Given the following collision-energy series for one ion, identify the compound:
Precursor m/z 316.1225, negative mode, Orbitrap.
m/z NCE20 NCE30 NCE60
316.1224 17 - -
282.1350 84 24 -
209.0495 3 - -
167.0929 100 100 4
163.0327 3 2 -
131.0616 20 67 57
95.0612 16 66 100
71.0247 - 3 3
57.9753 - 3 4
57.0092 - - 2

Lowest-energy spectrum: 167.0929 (C7H11N4O-) on top. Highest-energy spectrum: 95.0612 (C5H7N2-) on top.
{"adduct": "[M-H]-", "formula": "C15H19N5OS", "smiles": "Cc1cccc(NC(=S)NNC(=O)Cn2nc(C)cc2C)c1"}
